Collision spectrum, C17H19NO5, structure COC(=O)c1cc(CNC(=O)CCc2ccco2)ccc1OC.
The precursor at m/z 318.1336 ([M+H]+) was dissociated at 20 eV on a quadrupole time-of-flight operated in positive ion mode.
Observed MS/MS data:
strong (>30%): 179.0707 286.1078
medium (5-30%): 167.0721 287.1151
weak (<5%): 152.0714 164.0677
CCS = 179.2
